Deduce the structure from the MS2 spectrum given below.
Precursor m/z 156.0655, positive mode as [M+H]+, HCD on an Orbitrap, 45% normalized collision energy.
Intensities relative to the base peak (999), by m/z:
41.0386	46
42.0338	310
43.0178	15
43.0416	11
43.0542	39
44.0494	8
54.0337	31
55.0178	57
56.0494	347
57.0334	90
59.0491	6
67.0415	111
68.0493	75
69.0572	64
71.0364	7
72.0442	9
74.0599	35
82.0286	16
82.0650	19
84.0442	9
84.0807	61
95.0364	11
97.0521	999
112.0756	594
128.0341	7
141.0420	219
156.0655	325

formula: C7H9NO3
groups: carboxylic acid
smiles: o1c(CC)nc(C)c1C(=O)O
